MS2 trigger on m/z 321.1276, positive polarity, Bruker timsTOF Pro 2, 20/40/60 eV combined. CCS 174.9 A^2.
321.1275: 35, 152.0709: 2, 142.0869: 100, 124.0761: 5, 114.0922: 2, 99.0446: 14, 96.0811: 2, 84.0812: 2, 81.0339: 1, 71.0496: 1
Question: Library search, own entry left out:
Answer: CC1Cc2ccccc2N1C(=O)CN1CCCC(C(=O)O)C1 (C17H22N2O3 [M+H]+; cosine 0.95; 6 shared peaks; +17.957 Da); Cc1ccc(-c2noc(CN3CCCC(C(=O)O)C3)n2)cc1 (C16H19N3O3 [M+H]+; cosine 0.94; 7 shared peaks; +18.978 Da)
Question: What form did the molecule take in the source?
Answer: [M+H]+
Question: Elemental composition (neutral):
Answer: C16H20N2O3S
Question: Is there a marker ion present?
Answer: 84.0812 = tetrahydropyridinium (piperidine type)
Question: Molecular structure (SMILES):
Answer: O=C(O)C1CCCN(CC(=O)N2CCSc3ccccc32)C1
